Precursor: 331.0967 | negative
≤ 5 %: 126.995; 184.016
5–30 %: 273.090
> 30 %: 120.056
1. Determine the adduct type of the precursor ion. [M-H]-
2. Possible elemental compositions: C16H17ClN4O2 (-0.1 ppm), C15H21ClO6 (+3.9 ppm), C10H21FN2O7S (-4.1 ppm); 40 CHNOPSFCl formulas within 5 ppm
3. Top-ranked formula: C16H17ClN4O2
4. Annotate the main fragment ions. 273.090 C14H14ClN4-
5. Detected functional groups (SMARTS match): amide, benzene ring, imidazole, pyrazole, aryl chloride
6. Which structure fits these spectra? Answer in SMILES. Cc1cc2n(CCNC(=O)COc3ccc(Cl)cc3)ccn2n1
7. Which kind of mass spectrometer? Orbitrap ID-X
8. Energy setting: NCE 20
